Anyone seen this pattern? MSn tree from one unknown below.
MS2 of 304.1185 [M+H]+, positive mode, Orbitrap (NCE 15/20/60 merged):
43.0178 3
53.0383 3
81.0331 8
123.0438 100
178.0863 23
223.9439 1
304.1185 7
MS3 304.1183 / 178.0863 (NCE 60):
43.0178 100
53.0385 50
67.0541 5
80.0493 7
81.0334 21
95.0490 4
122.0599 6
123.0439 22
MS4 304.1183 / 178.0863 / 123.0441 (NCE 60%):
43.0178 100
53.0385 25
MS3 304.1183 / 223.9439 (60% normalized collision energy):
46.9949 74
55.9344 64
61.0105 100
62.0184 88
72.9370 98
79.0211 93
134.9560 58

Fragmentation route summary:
C16H18NO5+, minus C6H6O3 gives C10H12NO2+, minus C3H5N gives C7H7O2+
FORMULA: C16H17NO5
SMILES: Cc1cc(C(=O)N2CC(Oc3cc(C)oc(=O)c3)C2)c(C)o1
